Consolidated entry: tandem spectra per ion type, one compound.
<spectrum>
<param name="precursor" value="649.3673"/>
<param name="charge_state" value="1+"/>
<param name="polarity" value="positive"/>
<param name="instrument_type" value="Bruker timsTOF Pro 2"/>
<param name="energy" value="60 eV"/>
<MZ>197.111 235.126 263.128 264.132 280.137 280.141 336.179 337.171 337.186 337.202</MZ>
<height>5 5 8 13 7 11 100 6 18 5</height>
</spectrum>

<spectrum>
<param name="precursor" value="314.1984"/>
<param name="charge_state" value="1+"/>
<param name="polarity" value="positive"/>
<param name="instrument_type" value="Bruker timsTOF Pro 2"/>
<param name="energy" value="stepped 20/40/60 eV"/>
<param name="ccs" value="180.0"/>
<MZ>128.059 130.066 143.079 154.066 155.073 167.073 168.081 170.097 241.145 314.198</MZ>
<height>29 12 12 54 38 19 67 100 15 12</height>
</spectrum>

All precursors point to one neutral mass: 313.1890 from 649.3673 as [2M+Na]+; 313.1911 from 314.1984 as [M+H]+.
Formula:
C17H23N5O
Major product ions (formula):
from the [2M+Na]+ precursor, 336.179 C17H23N5NaO+; 263.128 C14H16N4Na+
Putative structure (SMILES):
CNC(=O)CC(C)NCc1nnn(-c2ccccc2)c1C1CC1
